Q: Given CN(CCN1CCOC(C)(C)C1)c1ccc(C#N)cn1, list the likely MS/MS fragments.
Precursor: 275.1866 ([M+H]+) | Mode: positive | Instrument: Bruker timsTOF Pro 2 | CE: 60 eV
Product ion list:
peak_list <- data.frame(masses = c(160.0878, 144.0565, 132.0570, 120.0576, 119.0614, 118.0535, 105.0454, 103.0297),
  heights = c(40, 100, 14, 9, 29, 9, 8, 35))
Collision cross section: 166.5
